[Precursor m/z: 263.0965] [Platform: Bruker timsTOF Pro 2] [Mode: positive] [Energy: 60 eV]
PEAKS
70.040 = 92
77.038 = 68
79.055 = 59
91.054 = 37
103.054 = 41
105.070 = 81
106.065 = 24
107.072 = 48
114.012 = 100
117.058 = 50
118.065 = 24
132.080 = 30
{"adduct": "[M+H]+", "precursor_ion": "C12H15N4OS+", "diagnostic_ions": "77.038 = phenyl", "formula": "C12H14N4OS", "rdbe": "8", "groups": "amide; thioether; benzene ring", "smiles": "Cc1ccc(C)c(NC(=O)CSc2nnc[nH]2)c1"}
